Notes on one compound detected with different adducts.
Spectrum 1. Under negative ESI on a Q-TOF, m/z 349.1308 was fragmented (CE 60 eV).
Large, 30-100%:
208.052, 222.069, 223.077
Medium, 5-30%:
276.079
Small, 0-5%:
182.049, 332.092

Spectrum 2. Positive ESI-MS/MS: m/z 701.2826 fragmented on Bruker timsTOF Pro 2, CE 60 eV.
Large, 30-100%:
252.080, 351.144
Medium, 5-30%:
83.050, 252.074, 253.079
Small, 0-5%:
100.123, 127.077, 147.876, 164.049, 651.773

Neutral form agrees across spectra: 350.1381 from 349.1308 as [M-H]-, 350.1377 from 701.2826 as [2M+H]+.
{"formula": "C19H18N4O3", "fragments": "from the [M-H]- precursor, 276.079 C16H10N3O2-; 222.069 C13H8N3O-; 208.052 C12H6N3O-", "smiles": "Cn1c(=O)[nH]c2ncc(-c3cccc(C(=O)NC4C5COCC54)c3)cc21"}
